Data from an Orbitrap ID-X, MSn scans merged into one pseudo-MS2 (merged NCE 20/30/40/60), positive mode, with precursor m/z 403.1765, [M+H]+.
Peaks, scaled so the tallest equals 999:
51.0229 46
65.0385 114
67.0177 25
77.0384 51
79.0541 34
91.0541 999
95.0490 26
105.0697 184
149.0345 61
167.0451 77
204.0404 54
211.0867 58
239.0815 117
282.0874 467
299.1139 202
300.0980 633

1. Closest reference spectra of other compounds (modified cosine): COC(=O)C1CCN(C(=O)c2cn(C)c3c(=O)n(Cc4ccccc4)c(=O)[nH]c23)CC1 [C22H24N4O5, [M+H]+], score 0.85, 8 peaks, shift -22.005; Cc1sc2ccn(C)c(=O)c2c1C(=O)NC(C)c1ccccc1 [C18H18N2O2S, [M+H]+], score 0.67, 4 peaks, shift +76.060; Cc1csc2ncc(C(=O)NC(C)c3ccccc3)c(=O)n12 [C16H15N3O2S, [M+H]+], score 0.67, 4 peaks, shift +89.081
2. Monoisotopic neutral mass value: 402.1692
3. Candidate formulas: C23H22N4O3 (+0.1 ppm), C15H24ClFN8O2 (-0.6 ppm), C23H30O2S2 (+1.2 ppm), C11H22F4N10S (+1.6 ppm), C19H26F3N2O2P (+2.0 ppm); 62 CHNOPSFCl formulas within 5 ppm
4. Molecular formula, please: C23H22N4O3
5. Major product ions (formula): 299.1139 C15H15N4O3+; 282.0874 C15H12N3O3+; 239.0815 C14H11N2O2+; 204.0404 C9H6N3O3+; 149.0345 C7H5N2O2+; 105.0697 C8H9+; 91.0541 C7H7+; 77.0384 C6H5+
6. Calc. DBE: 15
7. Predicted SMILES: CC(NC(=O)c1cn(C)c2c(=O)n(Cc3ccccc3)c(=O)[nH]c12)c1ccccc1
